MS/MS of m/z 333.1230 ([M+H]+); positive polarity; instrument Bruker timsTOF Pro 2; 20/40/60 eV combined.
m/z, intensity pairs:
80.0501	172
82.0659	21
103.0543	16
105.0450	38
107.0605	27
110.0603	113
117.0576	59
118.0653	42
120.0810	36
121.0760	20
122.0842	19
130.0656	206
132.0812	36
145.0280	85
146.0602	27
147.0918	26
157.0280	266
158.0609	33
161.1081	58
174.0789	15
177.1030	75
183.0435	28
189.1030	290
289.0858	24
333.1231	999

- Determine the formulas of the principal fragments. 189.1030 C11H13N2O+; 177.1030 C10H13N2O+; 157.0280 C5H6ClN4+; 145.0280 C4H6ClN4+; 130.0656 C9H8N+; 117.0576 C8H7N+; 110.0603 C6H8NO+; 80.0501 C5H6N+
- What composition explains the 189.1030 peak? C11H13N2O+
- Which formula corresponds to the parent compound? C15H17ClN6O
- How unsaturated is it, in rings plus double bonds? 10
- Structure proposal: CN1C(=O)CC(CNc2ncnc(N)c2Cl)C1c1ccncc1
- Molecule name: (4S,5R)-4-{[(6-amino-5-chloropyrimidin-4-yl)amino]methyl}-1-methyl-5-(pyridin-4-yl)pyrrolidin-2-one
